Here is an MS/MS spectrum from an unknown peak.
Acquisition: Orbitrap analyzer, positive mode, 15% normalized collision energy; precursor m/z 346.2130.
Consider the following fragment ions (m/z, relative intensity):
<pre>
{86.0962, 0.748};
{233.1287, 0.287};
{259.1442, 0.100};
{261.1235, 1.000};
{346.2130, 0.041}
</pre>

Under [M+H]+, neutral M equals 346.2130 - 1.0073 = 345.2057 Da.
Of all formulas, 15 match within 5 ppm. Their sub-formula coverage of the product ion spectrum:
C12H27N9OS -0.6 ppm, 100%
C19H27N3O3 +1.4 ppm, 100%
C9H25F2N9O3 +2.6 ppm, 100%
Rather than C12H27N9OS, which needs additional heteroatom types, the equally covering C19H27N3O3 is selected (+1.4 ppm, RDBE 8).
MS2 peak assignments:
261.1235 C14H17N2O3+, loss of piperidine (C5H11N)
259.1442 C15H19N2O2+, loss of morpholine (C4H9NO)
233.1287 C13H17N2O2+, loss of C6H11NO
86.0962 C5H12N+, loss of C14H16N2O3
Observed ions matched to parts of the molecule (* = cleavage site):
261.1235 *C(=O)C(Cc1ccccc1)NC(=O)N1CCOCC1
259.1442 *C(=O)NC(Cc1ccccc1)C(=O)N1CCCCC1
233.1287 *C(Cc1ccccc1)NC(=O)N1CCOCC1
86.0962 *N1CCCCC1
With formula C19H27N3O3, the structure that explains the spectrum is O=C(NC(Cc1ccccc1)C(=O)N1CCCCC1)N1CCOCC1.
Any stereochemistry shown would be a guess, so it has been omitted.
